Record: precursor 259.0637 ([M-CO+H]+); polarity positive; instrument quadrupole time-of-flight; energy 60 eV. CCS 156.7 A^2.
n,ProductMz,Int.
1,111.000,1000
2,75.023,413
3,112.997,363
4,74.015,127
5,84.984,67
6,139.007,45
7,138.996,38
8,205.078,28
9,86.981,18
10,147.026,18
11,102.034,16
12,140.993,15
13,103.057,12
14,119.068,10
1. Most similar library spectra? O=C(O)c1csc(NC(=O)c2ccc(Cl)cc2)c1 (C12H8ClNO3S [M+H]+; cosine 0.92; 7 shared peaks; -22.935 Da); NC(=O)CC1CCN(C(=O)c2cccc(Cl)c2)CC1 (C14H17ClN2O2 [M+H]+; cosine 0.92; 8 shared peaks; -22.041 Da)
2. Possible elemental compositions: C15H11ClN2O2 (+1.5 ppm), C10H11ClF4N2O (+6.1 ppm), C8H8ClFN8O (+6.9 ppm), C16H14OS2 (+9.5 ppm); 49 CHNOPSFCl formulas within 10 ppm
3. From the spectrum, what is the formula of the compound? C15H11ClN2O2
4. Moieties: amide, lactam, benzene ring, aryl chloride
5. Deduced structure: O=C1CN(C(=O)c2ccc(Cl)cc2)c2ccccc2N1
6. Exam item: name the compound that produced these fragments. 4-(4-chlorobenzoyl)-1,2,3,4-tetrahydroquinoxalin-2-one
